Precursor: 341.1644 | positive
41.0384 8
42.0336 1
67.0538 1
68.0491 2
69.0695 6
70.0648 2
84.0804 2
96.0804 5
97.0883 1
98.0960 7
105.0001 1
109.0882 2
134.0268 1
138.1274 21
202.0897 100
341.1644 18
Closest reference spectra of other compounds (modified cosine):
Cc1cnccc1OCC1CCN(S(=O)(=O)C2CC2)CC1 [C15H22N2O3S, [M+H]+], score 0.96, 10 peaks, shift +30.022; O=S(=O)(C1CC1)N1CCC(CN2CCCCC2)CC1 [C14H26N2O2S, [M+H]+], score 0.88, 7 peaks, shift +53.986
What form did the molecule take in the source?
[M+H]+
Formulas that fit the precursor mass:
C15H24N4O3S (+0.6 ppm), C14H26ClFN2O4 (+1.8 ppm), C10H25ClN8OS (+3.1 ppm); 24 CHNOPSFCl formulas within 5 ppm
Deduce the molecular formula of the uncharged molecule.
C15H24N4O3S
Which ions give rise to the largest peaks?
202.0897 C9H16NO2S+; 98.0960 C6H12N+; 96.0804 C6H10N+; 69.0695 C5H9+; 41.0384 C3H5+
Annotation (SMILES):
COc1nccnc1N(C)CC1CCN(S(=O)(=O)C2CC2)CC1
Which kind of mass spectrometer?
Orbitrap ID-X
Collision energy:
merged NCE 20/30/60
